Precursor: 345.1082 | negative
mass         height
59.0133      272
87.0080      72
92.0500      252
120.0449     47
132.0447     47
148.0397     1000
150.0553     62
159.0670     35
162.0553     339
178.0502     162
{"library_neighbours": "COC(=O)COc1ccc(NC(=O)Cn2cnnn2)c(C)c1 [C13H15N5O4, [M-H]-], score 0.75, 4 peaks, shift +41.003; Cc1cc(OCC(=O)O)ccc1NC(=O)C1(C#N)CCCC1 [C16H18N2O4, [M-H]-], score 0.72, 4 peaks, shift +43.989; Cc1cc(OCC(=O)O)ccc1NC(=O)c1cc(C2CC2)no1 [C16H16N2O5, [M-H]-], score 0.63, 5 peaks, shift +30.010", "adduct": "[M+HCOO]-", "formula": "C16H16N2O4", "class": "Benzenoids / Benzene and substituted derivatives", "smiles": "c1cccc(NC(=O)C(O)C(O)C(=O)Nc2ccccc2)c1", "name": "2,3-dihydroxy-N,N'-diphenylbutanediamide", "instrument": "Orbitrap ID-X", "collision_energy": "NCE 45"}
